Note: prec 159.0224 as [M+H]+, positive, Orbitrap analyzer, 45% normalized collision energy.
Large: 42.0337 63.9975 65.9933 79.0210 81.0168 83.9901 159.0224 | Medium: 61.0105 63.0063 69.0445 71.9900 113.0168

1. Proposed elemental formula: C5H6N2O2S
2. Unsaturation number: 4
3. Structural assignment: CNc1nc(C(=O)O)cs1
4. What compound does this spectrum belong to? 2-(methylamino)-1,3-thiazole-4-carboxylic acid
